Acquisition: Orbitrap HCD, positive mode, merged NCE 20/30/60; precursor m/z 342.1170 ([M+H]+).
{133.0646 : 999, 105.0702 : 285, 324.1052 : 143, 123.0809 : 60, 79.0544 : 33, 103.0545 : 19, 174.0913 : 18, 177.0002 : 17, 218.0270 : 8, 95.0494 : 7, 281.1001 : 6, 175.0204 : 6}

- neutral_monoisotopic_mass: 341.1086
- So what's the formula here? C19H19NO3S
- Assign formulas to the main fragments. 324.1052 C19H18NO2S+, 133.0646 C9H9O+, 105.0702 C8H9+
- How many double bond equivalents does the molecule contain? 11
- Write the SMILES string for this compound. Cc1ccc(C(=O)NCC(O)c2cc(-c3ccco3)cs2)c(C)c1
